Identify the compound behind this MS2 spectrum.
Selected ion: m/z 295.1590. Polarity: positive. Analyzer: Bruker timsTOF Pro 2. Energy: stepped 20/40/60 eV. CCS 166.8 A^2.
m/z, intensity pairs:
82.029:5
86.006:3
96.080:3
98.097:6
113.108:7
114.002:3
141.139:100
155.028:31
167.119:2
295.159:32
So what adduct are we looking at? [M+H]+
What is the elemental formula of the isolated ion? C14H23N4OS+
Q: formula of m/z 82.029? C4H4NO+
Molecular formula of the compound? C14H22N4OS
Annotated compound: N,3-dimethyl-4-{9-methyl-3,9-diazabicyclo[4.2.1]nonane-3-carbonyl}-1,2-thiazol-5-amine
Connectivity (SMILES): CNc1snc(C)c1C(=O)N1CCC2CCC(C1)N2C
